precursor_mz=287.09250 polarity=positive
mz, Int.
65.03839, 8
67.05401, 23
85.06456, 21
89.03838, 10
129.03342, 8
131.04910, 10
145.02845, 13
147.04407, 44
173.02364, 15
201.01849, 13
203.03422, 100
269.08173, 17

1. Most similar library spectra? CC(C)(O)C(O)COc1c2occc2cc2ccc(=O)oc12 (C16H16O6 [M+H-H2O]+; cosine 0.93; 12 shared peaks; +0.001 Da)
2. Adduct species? [M+H]+
3. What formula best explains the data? C16H14O5
4. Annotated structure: CC1(C)OC1COc1c2occc2cc2ccc(=O)oc12
5. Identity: Heraclenin
6. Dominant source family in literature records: Apiaceae
7. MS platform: Orbitrap ID-X
8. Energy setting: merged NCE 15/20/60
